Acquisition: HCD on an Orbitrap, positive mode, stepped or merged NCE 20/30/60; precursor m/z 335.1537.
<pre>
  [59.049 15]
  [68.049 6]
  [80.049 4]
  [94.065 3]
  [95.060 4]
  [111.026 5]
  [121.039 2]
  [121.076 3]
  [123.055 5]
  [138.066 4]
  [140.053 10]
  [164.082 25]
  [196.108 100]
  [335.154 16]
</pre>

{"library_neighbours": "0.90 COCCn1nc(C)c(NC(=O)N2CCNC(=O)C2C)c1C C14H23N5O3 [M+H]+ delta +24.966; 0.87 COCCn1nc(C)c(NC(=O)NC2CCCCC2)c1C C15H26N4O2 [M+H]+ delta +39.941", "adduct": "[M+H]+", "candidate_formulas": "C10H21F3N4O5 (+0.1 ppm), C16H28ClO3P (-0.1 ppm), C16H22N4O2S (+0.2 ppm); 27 CHNOPSFCl formulas within 5 ppm", "formula": "C16H22N4O2S", "precursor_ion": "C16H23N4O2S+", "rdbe": "8", "smiles": "COCCn1nc(C)c(NC(=O)N2CCc3sccc3C2)c1C"}
